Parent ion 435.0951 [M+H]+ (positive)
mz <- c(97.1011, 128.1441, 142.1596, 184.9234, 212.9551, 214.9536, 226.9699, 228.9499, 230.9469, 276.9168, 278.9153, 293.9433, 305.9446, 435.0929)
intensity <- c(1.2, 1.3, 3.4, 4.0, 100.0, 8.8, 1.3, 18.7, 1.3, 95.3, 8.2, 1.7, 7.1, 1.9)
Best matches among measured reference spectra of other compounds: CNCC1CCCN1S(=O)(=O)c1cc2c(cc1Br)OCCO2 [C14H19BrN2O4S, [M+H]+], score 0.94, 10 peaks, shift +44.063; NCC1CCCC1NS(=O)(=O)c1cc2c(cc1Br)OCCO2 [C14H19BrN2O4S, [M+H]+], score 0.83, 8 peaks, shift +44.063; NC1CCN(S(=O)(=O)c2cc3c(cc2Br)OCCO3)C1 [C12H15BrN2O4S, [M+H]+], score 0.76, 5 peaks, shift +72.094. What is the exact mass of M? 434.0875. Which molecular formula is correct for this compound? C17H27BrN2O4S. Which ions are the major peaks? 305.9446 C9H9BrNO4S+; 276.9168 C8H6BrO4S+; 212.9551 C8H6BrO2+; 184.9234 C6H2BrO2+; 142.1596 C9H20N+. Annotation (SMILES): CCC(CC)C(CNS(=O)(=O)c1cc2c(cc1Br)OCCO2)N(C)C. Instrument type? Bruker timsTOF Pro 2. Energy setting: 40 eV. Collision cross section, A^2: 191.3.
